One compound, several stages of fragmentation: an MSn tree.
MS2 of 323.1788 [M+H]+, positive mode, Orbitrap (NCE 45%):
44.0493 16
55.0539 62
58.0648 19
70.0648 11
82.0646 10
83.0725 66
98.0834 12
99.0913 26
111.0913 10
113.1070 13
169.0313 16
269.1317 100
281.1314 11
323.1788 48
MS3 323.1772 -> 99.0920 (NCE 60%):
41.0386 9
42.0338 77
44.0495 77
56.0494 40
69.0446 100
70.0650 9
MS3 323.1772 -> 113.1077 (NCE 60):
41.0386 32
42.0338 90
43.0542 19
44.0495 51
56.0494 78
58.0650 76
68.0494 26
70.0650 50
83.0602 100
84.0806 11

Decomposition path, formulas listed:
C17H27N2O2S+ -(C12H16O2S)-> C5H11N2+
C17H27N2O2S+ -(C11H14O2S)-> C6H13N2+
Question: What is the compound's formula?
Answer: C17H26N2O2S
Question: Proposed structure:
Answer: Cc1ccc(S(=O)(=O)N2CCCN(C3CCC3)CC2)cc1C
